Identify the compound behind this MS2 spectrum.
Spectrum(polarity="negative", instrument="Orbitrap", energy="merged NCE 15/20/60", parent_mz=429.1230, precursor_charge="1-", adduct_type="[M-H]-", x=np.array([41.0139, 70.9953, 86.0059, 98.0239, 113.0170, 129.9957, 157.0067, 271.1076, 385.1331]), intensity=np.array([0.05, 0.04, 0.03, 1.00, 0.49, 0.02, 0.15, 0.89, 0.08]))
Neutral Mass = 430.1311
Precursor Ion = C20H21N4O5S-
Fragments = 385.1331 C19H21N4O3S-, 113.0170 C4H5N2S-, 98.0239 C4H4NO2-
Neutral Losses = CO2 (carbon dioxide) to 385.1331
Formula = C20H22N4O5S
Rdbe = 12
Groups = carboxylic acid, amide, methoxy, benzene ring, indole, thiazole
Smiles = COc1ccc2[nH]cc(CCNC(=O)c3sc(NC(=O)CCC(=O)O)nc3C)c2c1
Name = EiM08-26631
